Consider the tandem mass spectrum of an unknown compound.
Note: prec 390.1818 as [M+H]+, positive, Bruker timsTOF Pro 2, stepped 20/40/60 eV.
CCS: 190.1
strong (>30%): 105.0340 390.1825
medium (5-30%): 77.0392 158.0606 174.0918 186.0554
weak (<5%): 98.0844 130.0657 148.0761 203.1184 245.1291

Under [M+H]+, neutral M equals 390.1818 - 1.0073 = 389.1745 Da.
A 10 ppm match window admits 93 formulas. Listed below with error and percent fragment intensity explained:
C20H24FN3O4 -1.4 ppm, 100%
C23H23N3O3 +1.5 ppm, 100%
C17H24N7O2P +4.1 ppm, 100%
Tied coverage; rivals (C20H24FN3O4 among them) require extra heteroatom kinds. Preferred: C23H23N3O3, +1.5 ppm, RDBE 14.
Going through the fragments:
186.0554 C11H8NO2+, loss of C12H16N2O
174.0918 C11H12NO+, loss of C12H12N2O2
158.0606 C10H8NO+, loss of C13H16N2O2
105.0340 C7H5O+, loss of C16H19N3O2; benzoyl
77.0392 C6H5+, loss of C17H19N3O3; phenyl
We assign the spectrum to 1-[2-(4-benzoyl-1,4-diazepan-1-yl)-2-oxoethyl]-1,4-dihydroquinolin-4-one, formula C23H23N3O3, SMILES O=C(Cn1ccc(=O)c2ccccc21)N1CCCN(C(=O)c2ccccc2)CC1.
